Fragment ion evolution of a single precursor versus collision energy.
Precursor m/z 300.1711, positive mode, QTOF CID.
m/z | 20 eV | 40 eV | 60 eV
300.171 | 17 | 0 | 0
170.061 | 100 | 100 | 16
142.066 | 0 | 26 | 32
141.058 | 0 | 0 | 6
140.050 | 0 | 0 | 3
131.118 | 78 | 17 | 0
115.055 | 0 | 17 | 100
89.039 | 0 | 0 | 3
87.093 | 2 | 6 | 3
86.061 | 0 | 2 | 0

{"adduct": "[M+H]+", "fragments": "170.061 C11H8NO+; 142.066 C10H8N+; 131.118 C6H15N2O+", "formula": "C17H21N3O2", "smiles": "CN(C)C1CN(C(=O)c2c[nH]cc2-c2ccccc2)CC1O"}
